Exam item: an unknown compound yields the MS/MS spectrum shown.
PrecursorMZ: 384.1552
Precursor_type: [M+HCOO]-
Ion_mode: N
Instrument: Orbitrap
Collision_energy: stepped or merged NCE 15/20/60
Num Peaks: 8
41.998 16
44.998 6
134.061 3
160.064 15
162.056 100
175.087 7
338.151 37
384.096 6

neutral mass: 339.1583
precursor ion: C20H22N3O5-
fragments: 338.151 C19H20N3O3-; 175.087 C10H11N2O-; 160.064 C9H8N2O-; 41.998 CNO-
neutral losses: CH2O2 (formic acid from the adduct) to 338.151
diagnostic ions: 41.998 = cyanate
formula: C19H21N3O3
rdbe: 11
groups: lactam; alcohol; urea; benzene ring
smiles: CN1C(=O)CCc2cc(NC(=O)NCC(O)c3ccccc3)ccc21
